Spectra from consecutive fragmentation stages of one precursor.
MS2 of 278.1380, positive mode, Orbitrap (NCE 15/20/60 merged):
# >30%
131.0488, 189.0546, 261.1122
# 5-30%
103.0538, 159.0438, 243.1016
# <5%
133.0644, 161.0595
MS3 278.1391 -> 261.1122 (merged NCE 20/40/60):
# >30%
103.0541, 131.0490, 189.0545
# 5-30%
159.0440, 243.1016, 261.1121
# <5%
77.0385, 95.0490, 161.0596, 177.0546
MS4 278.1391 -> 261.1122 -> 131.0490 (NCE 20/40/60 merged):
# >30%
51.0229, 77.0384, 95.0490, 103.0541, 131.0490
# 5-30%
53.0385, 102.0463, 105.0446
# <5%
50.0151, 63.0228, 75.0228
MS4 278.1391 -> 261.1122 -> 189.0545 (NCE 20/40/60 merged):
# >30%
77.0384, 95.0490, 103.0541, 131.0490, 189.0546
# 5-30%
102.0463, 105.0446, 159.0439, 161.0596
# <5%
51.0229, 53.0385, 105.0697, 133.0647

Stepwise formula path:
C15H20NO4+ -(H3N)-> C15H17O4+ -(C6H10O3)-> C9H7O+
C15H20NO4+ -(H3N)-> C15H17O4+ -(C4H8O)-> C11H9O3+
{"adduct": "[M+NH4]+", "formula": "C15H16O4", "np_class": "Shikimates and Phenylpropanoids > Coumarins", "smiles": "COc1ccc2ccc(=O)oc2c1CC(=O)C(C)C", "name": "Isomeranzin", "reported_from": "Murraya paniculata, Triphasia trifolia, Murraya exotica, Citrus wilsonii, among others"}
